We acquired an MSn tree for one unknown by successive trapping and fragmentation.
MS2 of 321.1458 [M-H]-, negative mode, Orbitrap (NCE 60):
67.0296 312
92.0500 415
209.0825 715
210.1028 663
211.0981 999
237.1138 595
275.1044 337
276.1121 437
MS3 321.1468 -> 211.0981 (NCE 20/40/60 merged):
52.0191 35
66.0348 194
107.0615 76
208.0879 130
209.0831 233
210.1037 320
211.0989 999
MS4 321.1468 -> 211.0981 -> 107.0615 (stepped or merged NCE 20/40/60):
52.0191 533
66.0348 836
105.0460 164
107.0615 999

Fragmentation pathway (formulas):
C17H17N6O- -(C5H6N2O)-> C12H11N4-
Q: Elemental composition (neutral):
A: C17H18N6O
Q: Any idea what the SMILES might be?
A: C(CO)n1cc(Nc2nc(-c3cccnc3)nc3c2CCC3)cn1
